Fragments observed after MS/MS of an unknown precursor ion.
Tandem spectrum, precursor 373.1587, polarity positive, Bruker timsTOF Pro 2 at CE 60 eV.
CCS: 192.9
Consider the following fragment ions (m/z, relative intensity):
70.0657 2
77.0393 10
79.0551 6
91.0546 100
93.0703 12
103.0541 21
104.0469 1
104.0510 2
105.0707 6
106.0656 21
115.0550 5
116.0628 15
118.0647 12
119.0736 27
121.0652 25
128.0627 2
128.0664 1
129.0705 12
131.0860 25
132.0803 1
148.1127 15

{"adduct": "[M+H]+", "neutral_mass": "372.1508", "precursor_ion": "C20H25N2O3S+", "fragments": "148.1127 C10H14N+; 131.0860 C10H11+; 119.0736 C8H9N+; 103.0541 C8H7+; 91.0546 C7H7+", "diagnostic_ions": "91.0546 = benzyl/tropylium; 77.0393 = phenyl", "formula": "C20H24N2O3S", "rdbe": "10", "groups": "urea, benzene ring", "name": "1-[1-(4-methanesulfonylphenyl)ethyl]-3-[(1-phenylcyclopropyl)methyl]urea", "smiles": "CC(NC(=O)NCC1(c2ccccc2)CC1)c1ccc(S(C)(=O)=O)cc1"}
